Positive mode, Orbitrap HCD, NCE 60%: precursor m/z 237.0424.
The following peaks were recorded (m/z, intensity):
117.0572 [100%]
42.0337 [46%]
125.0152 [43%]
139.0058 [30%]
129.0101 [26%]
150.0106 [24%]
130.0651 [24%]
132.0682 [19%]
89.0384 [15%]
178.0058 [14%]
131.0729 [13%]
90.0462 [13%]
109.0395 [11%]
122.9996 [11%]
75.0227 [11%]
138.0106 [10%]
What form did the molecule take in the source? [M+H]+
Which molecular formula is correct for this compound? C11H9ClN2O2
Structural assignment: Cc1nn(-c2ccc(Cl)cc2)cc1C(=O)O
